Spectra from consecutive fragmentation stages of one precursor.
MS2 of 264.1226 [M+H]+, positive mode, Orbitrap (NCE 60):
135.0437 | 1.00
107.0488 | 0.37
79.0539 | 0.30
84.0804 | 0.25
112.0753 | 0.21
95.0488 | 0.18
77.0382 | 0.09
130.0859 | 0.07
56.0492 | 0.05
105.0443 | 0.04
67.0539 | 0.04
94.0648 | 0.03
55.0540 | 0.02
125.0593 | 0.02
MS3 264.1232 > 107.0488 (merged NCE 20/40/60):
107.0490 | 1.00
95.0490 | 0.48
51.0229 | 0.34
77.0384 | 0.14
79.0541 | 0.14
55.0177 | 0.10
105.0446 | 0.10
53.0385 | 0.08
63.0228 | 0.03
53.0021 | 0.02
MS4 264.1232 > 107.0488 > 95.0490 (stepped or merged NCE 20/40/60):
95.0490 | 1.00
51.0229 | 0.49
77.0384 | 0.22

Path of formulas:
C14H18NO4+ -(C7H11NO3)-> C7H7O+ -(C)-> C6H7O+
Q: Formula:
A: C14H17NO4
Q: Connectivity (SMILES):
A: Cc1ccc(O)c(C(=O)N2CCC(C(=O)O)CC2)c1
